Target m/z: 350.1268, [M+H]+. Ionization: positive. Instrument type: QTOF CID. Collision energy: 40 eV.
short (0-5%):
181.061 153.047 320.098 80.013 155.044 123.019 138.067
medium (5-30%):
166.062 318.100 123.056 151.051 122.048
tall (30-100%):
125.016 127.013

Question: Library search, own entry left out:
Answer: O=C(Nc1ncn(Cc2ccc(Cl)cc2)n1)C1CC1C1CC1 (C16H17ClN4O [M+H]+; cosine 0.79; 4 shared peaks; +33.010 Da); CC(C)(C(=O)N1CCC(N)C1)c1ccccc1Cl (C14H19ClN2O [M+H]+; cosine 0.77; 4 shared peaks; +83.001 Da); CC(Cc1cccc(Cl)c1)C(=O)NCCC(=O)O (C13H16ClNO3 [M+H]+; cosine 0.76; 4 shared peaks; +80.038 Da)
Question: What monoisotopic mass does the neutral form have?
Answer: 349.1193
Question: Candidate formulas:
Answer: C17H20ClN3O3 (+0.6 ppm), C10H16F5N5O3 (+6.3 ppm), C10H19N7O5S (+7.7 ppm), C9H21ClFN5O6 (+8.8 ppm), C13H21F5NO2P (-10.0 ppm); 80 CHNOPSFCl formulas within 10 ppm
Question: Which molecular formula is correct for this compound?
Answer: C17H20ClN3O3
Question: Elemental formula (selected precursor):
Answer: C17H21ClN3O3+
Question: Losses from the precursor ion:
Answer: CH4O (methanol) to 318.100
Question: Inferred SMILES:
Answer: COCCn1nc(C(=O)NC(C)Cc2cccc(Cl)c2)ccc1=O
